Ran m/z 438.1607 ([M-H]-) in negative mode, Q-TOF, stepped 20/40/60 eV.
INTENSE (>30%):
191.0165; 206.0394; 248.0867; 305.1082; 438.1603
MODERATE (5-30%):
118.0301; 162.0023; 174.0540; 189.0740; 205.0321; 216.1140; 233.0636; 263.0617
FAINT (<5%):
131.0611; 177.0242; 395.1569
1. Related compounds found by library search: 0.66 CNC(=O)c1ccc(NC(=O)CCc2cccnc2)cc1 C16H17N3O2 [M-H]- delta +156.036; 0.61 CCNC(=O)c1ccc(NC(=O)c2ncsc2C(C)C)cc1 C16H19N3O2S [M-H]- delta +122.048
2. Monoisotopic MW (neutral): 439.1678
3. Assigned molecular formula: C22H25N5O3S
4. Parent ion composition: C22H24N5O3S-
5. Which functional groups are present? amide; imide; methoxy; urea; thioether; benzene ring
6. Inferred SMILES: COc1ccc(-c2nnc(SCC(=O)NC(=O)NCc3ccccc3)n2C(C)C)cc1
